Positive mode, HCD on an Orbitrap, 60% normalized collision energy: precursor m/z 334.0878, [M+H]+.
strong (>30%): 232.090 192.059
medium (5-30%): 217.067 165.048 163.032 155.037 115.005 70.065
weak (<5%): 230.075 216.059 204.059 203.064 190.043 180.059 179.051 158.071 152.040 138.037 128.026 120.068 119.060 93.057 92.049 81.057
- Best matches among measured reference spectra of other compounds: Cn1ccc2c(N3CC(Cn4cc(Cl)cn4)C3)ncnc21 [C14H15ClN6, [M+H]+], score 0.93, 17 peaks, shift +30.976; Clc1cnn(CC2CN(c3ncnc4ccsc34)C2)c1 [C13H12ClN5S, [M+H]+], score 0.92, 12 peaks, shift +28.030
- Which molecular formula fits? C15H16ClN5S
- For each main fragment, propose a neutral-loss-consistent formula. 232.090 C12H14N3S+; 192.059 C9H10N3S+; 163.032 C8H7N2S+
- Name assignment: 4-chloro-1-[(1-{5,6-dimethylthieno[2,3-d]pyrimidin-4-yl}azetidin-3-yl)methyl]-1H-pyrazole
- What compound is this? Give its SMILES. Cc1sc2ncnc(N3CC(Cn4cc(Cl)cn4)C3)c2c1C
